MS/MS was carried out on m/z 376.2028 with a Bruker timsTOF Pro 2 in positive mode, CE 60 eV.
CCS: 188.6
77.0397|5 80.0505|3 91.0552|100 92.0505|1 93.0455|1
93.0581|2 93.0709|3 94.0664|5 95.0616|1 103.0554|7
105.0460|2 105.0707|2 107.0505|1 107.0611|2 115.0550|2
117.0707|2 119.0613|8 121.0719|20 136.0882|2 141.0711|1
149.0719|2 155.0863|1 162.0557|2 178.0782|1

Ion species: [M+H]+. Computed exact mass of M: 375.1947. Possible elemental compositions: C18H28F3N3S (-0.2 ppm), C23H25N3O2 (+2.3 ppm), C19H21N9 (+9.4 ppm), C15H26FN5O5 (+9.9 ppm); 60 CHNOPSFCl formulas within 10 ppm. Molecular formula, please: C23H25N3O2. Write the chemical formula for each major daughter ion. 119.0613 C7H7N2+; 103.0554 C8H7+; 91.0552 C7H7+. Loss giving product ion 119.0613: C16H19NO2. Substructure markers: 91.0552 = benzyl/tropylium, 77.0397 = phenyl. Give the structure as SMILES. C1(C(=O)NC(C)c2cccc(OCc3ccccc3)c2)CC1c1cnn(C)c1.
